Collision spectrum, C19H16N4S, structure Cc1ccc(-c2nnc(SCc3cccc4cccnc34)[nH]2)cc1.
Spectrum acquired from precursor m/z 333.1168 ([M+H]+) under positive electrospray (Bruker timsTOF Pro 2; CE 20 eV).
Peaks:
abundant (over 30%):
142.0657; 333.1180
less abundant (5 to 30%):
126.0914; 174.0379
Collision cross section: 177.9
